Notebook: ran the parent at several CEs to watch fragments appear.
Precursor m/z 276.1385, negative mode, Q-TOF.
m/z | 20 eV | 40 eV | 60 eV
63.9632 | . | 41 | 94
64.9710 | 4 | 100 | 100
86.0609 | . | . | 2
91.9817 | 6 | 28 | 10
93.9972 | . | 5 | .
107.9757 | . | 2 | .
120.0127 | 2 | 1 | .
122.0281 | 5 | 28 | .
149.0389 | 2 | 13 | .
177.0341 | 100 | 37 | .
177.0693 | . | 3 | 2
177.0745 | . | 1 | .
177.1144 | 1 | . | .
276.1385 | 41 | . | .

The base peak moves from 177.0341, C5H9N2O3S-, at the lowest energy to 64.9710, HO2S-, at the highest.
- Precursor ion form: [M-H]-
- Assign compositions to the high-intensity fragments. 177.0341 C5H9N2O3S-, 149.0389 C4H9N2O2S-, 122.0281 C3H8NO2S-, 91.9817 CH2NO2S-, 64.9710 HO2S-, 63.9632 O2S-
- Which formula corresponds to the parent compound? C11H23N3O3S
- Compound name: 2-{[(2-methylpiperidin-1-yl)sulfonyl]amino}-N-propylacetamide
- Connectivity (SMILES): O=S(=O)(NCC(=O)NCCC)N1CCCCC1C
